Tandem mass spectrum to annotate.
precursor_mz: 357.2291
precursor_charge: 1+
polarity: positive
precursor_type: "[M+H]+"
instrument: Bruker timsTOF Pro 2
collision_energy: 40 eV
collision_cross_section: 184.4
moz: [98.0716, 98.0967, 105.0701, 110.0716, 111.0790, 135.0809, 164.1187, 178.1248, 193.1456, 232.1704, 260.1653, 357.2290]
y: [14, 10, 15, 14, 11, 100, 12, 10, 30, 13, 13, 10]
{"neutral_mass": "356.2212", "formula": "C20H28N4O2", "rdbe": "9", "smiles": "CCc1ccccc1OCC(=O)N1CCCC(Cn2nc(C)nc2C)C1"}
